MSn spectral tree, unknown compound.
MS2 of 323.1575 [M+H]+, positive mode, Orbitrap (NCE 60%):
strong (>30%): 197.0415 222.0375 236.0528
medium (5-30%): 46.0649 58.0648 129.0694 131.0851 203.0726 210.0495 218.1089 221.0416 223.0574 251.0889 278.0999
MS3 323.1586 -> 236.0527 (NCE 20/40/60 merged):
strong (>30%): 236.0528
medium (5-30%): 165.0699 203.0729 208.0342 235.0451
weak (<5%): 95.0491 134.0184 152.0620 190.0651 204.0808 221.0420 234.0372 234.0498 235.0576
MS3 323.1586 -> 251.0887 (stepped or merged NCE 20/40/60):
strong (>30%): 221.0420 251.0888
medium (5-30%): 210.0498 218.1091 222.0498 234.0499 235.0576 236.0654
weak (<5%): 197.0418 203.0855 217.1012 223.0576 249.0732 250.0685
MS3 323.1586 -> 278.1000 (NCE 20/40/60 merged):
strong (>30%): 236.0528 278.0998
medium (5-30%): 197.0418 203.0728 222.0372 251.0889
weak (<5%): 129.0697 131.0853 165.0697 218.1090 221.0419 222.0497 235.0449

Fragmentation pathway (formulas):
C20H23N2S+ -(C5H13N)-> C15H10NS+
C20H23N2S+ -(C3H8N2)-> C17H15S+
C20H23N2S+ -(C2H7N)-> C18H16NS+
Q: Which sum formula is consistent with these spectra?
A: C20H22N2S
Q: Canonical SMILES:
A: c1cccc2c1Sc1ccccc1C(C#N)C2CCCN(C)C
